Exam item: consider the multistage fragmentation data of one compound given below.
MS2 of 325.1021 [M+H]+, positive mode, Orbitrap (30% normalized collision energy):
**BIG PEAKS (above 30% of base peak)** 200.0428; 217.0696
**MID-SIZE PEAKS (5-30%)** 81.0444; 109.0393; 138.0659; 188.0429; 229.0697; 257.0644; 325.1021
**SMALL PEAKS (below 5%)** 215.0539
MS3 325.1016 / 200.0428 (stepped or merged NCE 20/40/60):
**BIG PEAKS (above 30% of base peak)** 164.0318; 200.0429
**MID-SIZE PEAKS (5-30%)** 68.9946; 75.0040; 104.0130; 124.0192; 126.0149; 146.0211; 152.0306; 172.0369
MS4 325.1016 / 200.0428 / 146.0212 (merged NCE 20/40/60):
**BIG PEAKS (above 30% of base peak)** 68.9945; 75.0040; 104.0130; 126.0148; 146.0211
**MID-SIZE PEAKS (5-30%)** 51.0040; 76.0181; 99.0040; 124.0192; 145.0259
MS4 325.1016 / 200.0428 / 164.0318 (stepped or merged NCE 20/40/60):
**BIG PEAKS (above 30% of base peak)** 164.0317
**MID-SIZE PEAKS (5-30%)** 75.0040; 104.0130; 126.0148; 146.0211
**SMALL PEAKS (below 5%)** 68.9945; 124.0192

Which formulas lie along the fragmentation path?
C13H12F3N6O+, minus C5H7N3O gives C8H5F3N3+, minus C2H2N2 gives C6H3F3N+
Which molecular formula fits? C13H11F3N6O. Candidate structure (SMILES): O=C(Cn1ccnc1)NCc1nnc2cc(C(F)(F)F)ccn12.
